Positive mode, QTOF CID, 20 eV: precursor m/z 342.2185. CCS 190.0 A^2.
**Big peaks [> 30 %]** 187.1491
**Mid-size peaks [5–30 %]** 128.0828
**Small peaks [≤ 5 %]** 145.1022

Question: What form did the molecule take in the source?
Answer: [M+H]+
Question: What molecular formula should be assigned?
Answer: C20H27N3O2
Question: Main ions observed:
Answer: 187.1491 C14H19+; 128.0828 C5H10N3O+
Question: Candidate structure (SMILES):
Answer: CCc1nnc(CNC(=O)C2(c3ccc(C(C)C)cc3)CCCC2)o1
